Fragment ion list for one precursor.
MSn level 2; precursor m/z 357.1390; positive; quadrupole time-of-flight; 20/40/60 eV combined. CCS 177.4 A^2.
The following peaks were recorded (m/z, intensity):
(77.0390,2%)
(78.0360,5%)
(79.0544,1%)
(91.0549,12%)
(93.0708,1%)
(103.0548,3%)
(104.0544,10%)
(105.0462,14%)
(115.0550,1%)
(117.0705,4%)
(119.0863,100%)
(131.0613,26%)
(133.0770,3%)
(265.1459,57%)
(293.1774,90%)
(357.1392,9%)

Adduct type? [M+H]+. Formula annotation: C18H20N4O2S. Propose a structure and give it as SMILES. c1cccnc1-c1nnc(S(=O)(=O)Cc2cc(C)cc(C)c2)n1CC.
